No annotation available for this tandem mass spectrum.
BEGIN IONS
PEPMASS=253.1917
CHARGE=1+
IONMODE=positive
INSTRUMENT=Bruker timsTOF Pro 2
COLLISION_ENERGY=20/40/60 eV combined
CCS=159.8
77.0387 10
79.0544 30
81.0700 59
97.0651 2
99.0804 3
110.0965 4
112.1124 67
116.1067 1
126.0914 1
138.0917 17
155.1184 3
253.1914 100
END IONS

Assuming [M+H-H2O]+, subtracting the adduct gives 253.1917 + 17.0033 = 270.1950 Da for the neutral.
Q: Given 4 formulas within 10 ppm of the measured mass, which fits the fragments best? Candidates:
C14H26N2O3 +2.4 ppm, 99%
C7H23FN8O2 +8.1 ppm, 44%
Fragment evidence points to C14H26N2O3; deviation +2.4 ppm, 3 rings plus double bonds.
Main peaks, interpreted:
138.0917 C8H12NO+, loss of C6H13NO
112.1124 C7H14N+, loss of C7H11NO2
110.0965 C7H12N+, loss of C7H13NO2
99.0804 C6H11O+, loss of C8H14N2O
81.0700 C6H9+, loss of C8H16N2O2
79.0544 C6H7+, loss of C8H18N2O2
Conclusion: 3-[(1-hydroxycyclopentyl)methyl]-3-methyl-1-(oxepan-4-yl)urea, C14H26N2O3, CN(CC1(O)CCCC1)C(=O)NC1CCCOCC1.
